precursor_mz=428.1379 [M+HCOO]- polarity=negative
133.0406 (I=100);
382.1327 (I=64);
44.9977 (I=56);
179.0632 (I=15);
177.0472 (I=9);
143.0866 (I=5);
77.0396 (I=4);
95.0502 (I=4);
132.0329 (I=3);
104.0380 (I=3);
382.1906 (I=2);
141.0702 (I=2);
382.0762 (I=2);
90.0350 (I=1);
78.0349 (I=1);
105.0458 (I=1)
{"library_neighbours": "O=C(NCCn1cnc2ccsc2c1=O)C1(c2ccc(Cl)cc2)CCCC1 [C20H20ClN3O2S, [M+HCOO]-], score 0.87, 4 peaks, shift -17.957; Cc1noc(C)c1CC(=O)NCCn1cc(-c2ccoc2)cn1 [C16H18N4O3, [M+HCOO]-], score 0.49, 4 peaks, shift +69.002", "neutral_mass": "383.1401", "formula": "C21H22ClN3O2", "fragments": "382.1327 C21H21ClN3O2-, 179.0632 C11H12Cl-, 133.0406 C7H5N2O-", "groups": "amide, benzene ring, furan, pyrazole, aryl chloride", "smiles": "O=C(NCCn1cc(-c2ccco2)cn1)C1(c2ccc(Cl)cc2)CCCC1", "instrument": "Orbitrap ID-X, MSn scans merged into one pseudo-MS2", "collision_energy": "merged NCE 15/20/40/60"}
